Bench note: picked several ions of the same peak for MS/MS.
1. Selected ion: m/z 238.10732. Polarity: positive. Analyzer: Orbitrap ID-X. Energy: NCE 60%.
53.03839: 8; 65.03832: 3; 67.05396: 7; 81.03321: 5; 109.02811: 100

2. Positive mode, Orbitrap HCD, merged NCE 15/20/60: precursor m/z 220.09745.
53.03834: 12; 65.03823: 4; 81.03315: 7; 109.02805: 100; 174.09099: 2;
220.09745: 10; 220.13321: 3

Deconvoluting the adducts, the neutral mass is 237.1000 from 238.10732 as [M+H]+; 237.1007 from 220.09745 as [M+H-H2O]+.
1. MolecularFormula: C12H15NO4
2. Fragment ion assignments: from the [M+H]+ precursor, 109.02811 C6H5O2+; 81.03321 C5H5O+; 67.05396 C5H7+; 53.03839 C4H5+
3. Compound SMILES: C1(C(=O)O)CCC(NC(=O)c2occc2C)C1
